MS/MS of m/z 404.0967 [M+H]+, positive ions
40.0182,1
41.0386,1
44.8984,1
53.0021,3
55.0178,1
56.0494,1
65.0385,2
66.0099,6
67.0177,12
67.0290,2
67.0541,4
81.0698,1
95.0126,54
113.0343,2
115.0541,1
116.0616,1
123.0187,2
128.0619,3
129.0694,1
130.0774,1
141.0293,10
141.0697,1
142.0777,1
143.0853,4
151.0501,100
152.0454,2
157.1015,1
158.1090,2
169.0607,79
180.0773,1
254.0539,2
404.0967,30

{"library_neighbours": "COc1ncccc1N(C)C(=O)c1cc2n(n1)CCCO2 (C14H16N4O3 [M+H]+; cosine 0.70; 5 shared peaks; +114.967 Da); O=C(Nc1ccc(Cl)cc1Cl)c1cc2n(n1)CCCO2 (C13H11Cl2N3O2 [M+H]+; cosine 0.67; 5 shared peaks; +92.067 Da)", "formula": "C19H22BrN3O2", "smiles": "CCn1nc(C(=O)N2CCC(C)(c3ccc(Br)cc3)CC2)ccc1=O", "instrument": "Orbitrap ID-X, MSn scans merged into one pseudo-MS2", "collision_energy": "NCE 20/40/45/60 merged"}
